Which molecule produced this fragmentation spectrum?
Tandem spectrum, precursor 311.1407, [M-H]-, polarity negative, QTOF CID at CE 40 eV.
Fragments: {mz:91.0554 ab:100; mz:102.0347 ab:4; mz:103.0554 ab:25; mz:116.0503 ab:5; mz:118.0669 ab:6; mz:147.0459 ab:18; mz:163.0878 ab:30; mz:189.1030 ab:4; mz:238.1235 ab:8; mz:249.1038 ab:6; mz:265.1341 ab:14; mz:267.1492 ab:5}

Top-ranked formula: C18H20N2O3
Identify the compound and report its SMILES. CN(C)c1cccc(C(=O)NC(Cc2ccccc2)C(=O)O)c1
